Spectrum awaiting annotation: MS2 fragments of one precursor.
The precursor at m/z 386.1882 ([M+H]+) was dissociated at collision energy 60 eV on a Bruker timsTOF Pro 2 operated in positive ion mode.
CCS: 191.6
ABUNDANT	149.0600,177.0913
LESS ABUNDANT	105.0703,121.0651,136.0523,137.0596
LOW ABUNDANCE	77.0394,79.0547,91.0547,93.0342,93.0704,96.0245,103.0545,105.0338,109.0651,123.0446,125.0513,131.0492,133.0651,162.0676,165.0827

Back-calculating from [M+H]+, 386.1882 - 1.0073 yields a neutral mass of 385.1809 Da.
Mass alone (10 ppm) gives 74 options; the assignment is C21H24FN3O3, error +2.0 ppm, RDBE 11.
Which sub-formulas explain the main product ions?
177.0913 C11H13O2+, loss of C10H12FN3O
149.0600 C9H9O2+, loss of C12H16FN3O
137.0596 C8H9O2+, loss of C13H16FN3O
121.0651 C8H9O+, loss of C13H16FN3O2
105.0703 C8H9+, loss of C13H16FN3O3
Proposed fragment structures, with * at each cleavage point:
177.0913 *C(C)(C)c1ccc2c(c1)OCCO2
137.0596 *c1ccc2c(c1)OCCO2
This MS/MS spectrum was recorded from CC(C)(C(=O)NC1CCN(c2ncccc2F)C1)c1ccc2c(c1)OCCO2, which has the formula C21H24FN3O3.
